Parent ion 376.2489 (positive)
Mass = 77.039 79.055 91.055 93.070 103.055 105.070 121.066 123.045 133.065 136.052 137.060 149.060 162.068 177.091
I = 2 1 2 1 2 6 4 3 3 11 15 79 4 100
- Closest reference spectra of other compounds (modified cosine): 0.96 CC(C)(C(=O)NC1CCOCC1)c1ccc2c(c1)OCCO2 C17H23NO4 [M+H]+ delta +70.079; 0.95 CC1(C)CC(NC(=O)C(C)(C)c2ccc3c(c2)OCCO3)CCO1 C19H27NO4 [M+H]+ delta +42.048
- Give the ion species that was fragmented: [M+H]+
- Mass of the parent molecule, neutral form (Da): 375.2410
- Proposed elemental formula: C22H33NO4
- Fragment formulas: 177.091 C11H13O2+; 149.060 C9H9O2+; 137.060 C8H9O2+; 136.052 C8H8O2+; 105.070 C8H9+
- The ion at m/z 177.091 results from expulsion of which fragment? C11H21NO2
- Notable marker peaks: 77.039 = phenyl
- SMILES: CC(C)(C(=O)NCC1CCCOC1C(C)(C)C)c1ccc2c(c1)OCCO2
- Identity: N-[(2-tert-butyloxan-3-yl)methyl]-2-(2,3-dihydro-1,4-benzodioxin-6-yl)-2-methylpropanamide
- Instrument: Bruker timsTOF Pro 2
- Which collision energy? 60 eV
- Collision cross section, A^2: 191.5
